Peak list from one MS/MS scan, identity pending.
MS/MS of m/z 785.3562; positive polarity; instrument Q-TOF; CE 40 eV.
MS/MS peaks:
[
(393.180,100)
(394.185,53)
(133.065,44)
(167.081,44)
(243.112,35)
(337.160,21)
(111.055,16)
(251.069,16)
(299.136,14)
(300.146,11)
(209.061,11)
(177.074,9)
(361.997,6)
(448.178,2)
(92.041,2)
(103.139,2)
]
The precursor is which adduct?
[2M+H]+
Neutral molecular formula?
C23H24N2O4
Which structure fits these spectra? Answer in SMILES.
CCC(=O)N1CCC(NC(=O)c2oc3ccccc3c2COc2ccccc2)C1
